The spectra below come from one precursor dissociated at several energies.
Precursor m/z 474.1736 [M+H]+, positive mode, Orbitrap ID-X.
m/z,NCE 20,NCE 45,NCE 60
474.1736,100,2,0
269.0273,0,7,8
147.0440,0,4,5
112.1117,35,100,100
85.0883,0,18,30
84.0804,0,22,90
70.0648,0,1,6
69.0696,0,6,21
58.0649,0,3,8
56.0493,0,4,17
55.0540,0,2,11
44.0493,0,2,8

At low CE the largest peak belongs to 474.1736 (C28H28NO4S+); by high CE, 112.1117 (C7H14N+) is largest.
fragments	112.1117 C7H14N+; 85.0883 C5H11N+; 84.0804 C5H10N+; 69.0696 C5H9+; 56.0493 C3H6N+; 55.0540 C4H7+
formula	C28H27NO4S
class	Organooxygen compounds / Carbonyl compounds
smiles	c1cc2c(C(=O)c3ccc(OCCN4CCCCC4)cc3)c(-c3ccc(O)cc3)sc2cc1O
name	raloxifene
